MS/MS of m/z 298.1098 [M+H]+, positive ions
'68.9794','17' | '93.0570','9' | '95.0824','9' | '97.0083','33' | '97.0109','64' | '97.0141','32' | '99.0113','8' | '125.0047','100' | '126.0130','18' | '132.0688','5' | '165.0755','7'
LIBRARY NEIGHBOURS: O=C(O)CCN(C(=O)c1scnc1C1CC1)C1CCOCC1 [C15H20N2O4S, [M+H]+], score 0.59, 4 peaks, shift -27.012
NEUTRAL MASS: 297.1035
CANDIDATE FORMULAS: C11H17F2NO6 (+0.4 ppm), C7H14ClF2N9 (-1.2 ppm), C14H19NO4S (-3.2 ppm), C11H21Cl2N3O2 (+4.9 ppm); 31 CHNOPSFCl formulas within 10 ppm
FORMULA: C14H19NO4S
FRAGMENTS: 126.0130 C6H6OS+; 125.0047 C6H5OS+; 97.0141 C4H3NO2+; 97.0109 C5H5S+
RDBE: 6
NAME: 1-(4-methylbenzenesulfonamido)cyclohexane-1-carboxylic acid
SMILES: Cc1ccc(S(=O)(=O)NC2(C(=O)O)CCCCC2)cc1
INSTRUMENT: Bruker timsTOF Pro 2
COLLISION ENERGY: 20/40/60 eV combined
CCS: 171.2
